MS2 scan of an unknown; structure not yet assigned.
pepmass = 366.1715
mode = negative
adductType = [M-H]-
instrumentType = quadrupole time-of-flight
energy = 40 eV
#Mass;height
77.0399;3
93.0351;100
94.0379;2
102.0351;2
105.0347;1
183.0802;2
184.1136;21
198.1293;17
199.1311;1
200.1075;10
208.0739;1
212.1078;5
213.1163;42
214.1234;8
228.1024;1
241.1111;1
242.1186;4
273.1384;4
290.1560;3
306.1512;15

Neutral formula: C22H25NO4
What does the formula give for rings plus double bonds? 11
In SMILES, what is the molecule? COC(=O)C1(NC(=O)c2ccc(COc3ccccc3)cc2)CCCCC1
